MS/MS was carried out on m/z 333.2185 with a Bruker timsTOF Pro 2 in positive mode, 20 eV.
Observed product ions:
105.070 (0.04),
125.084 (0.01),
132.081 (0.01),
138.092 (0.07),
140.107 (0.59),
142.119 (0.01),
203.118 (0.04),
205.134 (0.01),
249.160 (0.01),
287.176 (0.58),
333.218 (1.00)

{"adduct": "[M+H]+", "neutral_mass": "332.2100", "precursor_ion": "C19H29N2O3+", "fragments": "287.176 C17H23N2O2+, 140.107 C8H14NO+, 138.092 C8H12NO+", "neutral_losses": "C2H6O (ethanol) to 287.176", "formula": "C19H28N2O3", "rdbe": "7", "groups": "amide, tertiary amine, benzene ring, morpholine", "smiles": "CCOCc1ccccc1CNC(=O)CN1CCOC2(CCC2)C1"}
